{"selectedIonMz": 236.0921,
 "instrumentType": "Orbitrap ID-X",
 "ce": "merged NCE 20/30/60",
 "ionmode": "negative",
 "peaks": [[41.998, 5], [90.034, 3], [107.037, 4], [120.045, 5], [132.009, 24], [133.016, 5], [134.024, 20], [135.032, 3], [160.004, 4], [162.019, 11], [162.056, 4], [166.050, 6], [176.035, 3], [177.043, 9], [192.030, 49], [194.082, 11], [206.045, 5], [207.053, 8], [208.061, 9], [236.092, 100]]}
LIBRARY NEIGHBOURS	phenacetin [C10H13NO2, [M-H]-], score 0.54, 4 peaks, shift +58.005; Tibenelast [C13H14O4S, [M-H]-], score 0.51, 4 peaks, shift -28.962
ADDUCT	[M-H]-
FORMULA	C12H15NO4
FRAGMENTS	208.061 C10H10NO4-, 207.053 C10H9NO4-, 194.082 C10H12NO3-, 192.030 C9H6NO4-, 177.043 C9H7NO3-, 166.050 C8H8NO3-, 162.019 C8H4NO3-, 134.024 C7H4NO2-
DIAGNOSTIC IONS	41.998 = cyanate
CLASS	Benzoic acids and derivatives
GROUPS	ester; amide; methoxy; benzene ring
SMILES	CCOc1cc(NC(C)=O)ccc1C(=O)OC
NAME	Ethopabate
